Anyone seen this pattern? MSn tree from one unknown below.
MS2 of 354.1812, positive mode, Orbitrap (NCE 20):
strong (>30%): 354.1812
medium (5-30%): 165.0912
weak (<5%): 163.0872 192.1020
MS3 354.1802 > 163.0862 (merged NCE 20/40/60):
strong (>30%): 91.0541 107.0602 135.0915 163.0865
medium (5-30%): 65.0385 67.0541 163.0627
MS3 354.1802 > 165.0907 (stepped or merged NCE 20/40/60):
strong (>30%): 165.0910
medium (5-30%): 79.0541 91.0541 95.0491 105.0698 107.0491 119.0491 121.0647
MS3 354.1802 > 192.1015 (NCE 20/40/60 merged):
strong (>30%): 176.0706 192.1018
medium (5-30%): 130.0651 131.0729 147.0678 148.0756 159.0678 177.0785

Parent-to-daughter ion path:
C20H24N3O3+ -(C11H13NO2)-> C9H11N2O+
C20H24N3O3+ -(C10H11N3O)-> C10H13O2+
C20H24N3O3+ -(C9H10N2O)-> C11H14NO2+
- Adduct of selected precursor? [M+H]+
- Anyone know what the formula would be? C20H23N3O3
- Translate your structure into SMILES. COc1cc2c(cc1OC)CN(C(=O)c1cc3c(nn1)CCCC3)CC2
